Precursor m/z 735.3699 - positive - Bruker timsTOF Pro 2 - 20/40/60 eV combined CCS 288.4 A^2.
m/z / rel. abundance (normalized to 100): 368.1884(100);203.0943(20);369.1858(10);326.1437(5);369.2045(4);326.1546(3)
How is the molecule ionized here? [2M+H]+. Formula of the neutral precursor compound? C20H22FN5O. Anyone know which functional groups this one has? urea; benzene ring; pyridine; pyrazole; aryl fluoride. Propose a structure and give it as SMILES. CC(C)n1ncc2cc(NC(=O)NC3CC(c4ccc(F)cc4)C3)cnc21.
